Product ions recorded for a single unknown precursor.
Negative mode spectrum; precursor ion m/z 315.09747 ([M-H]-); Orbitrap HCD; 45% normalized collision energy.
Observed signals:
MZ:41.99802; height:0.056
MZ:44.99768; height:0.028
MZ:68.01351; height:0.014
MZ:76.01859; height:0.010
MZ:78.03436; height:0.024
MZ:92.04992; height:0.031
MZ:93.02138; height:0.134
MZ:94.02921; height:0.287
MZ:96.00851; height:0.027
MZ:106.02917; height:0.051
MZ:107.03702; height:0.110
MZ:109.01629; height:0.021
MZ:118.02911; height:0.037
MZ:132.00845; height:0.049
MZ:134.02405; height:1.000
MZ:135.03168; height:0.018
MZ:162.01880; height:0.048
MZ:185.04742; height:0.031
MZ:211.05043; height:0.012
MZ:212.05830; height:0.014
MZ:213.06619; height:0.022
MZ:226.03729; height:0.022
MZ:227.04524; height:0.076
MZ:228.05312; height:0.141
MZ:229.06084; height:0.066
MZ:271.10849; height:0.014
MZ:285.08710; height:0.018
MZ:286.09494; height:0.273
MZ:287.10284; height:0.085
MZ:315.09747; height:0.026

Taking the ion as [M-H]-, the neutral mass is 315.09747 + 1.0073 = 316.1047 Da.
The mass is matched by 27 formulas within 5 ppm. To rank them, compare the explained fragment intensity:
C16H16N2O5 -3.7 ppm, 100%
C14H18F2N2O2S -3.0 ppm, 98%
C10H17N6O4P -0.5 ppm, 86%
C11H17ClN6O3 -1.0 ppm, 86%
C12H12N8O3 +4.8 ppm, 86%
Best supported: C16H16N2O5, mass error -3.7 ppm, RDBE 10.
Explaining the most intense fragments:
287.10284 C15H15N2O4-, loss of carbon monoxide (CO)
286.09494 C15H14N2O4-, loss of CHO
228.05312 C12H8N2O3-, loss of C4H7O2
134.02405 C7H4NO2-, loss of C9H11NO3
107.03702 C6H5NO-, loss of C10H10NO4
94.02921 C5H4NO-, loss of C11H11NO4
93.02138 C5H3NO-, loss of C11H12NO4
Pretty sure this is COCCOc1cc(C(=O)Nc2ccc3c(c2)OCO3)ccn1 - formula checks out as C16H16N2O5.
